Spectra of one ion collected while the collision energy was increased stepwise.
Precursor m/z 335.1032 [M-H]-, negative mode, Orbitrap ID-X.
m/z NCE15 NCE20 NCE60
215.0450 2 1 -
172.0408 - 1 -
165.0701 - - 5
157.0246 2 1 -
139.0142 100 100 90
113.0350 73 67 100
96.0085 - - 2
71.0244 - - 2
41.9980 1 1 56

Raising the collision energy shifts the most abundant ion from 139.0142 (C5H3N2O3-) to 113.0350 (C4H5N2O2-).
{"fragments": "139.0142 C5H3N2O3-; 113.0350 C4H5N2O2-; 41.9980 CNO-", "formula": "C19H16N2O4", "smiles": "N#CCC(NC(=O)OCC1c2ccccc2-c2ccccc21)C(=O)O"}
